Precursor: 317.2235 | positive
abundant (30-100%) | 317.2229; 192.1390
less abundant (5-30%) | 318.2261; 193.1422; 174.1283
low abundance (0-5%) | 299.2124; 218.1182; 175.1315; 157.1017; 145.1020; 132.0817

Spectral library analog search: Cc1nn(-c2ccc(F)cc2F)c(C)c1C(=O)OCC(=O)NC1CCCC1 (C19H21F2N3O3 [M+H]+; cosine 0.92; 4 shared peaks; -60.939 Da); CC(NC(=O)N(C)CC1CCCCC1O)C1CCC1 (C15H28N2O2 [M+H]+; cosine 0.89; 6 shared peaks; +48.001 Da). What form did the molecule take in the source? [M+H]+. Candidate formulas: C19H28N2O2 (+3.6 ppm), C14H28F4N2O (+7.7 ppm), C12H25FN8O (+8.5 ppm), C16H29F5 (-8.6 ppm); 13 CHNOPSFCl formulas within 10 ppm. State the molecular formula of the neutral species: C19H28N2O2. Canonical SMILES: O=C(NC1CCCCC1)N1CCC(CO)(c2ccccc2)CC1. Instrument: Bruker timsTOF Pro 2. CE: 20 eV. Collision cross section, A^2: 182.4.
